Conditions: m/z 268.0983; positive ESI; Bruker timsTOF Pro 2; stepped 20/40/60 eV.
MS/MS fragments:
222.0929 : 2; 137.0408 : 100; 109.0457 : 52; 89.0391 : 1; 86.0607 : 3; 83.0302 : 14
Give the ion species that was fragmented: [M+H]+
Which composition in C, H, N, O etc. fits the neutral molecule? C13H14FNO4
Detected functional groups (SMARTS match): carboxylic acid; amide; benzene ring; morpholine; aryl fluoride
Structure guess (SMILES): Cc1ccc(C(=O)N2CCOCC2C(=O)O)cc1F
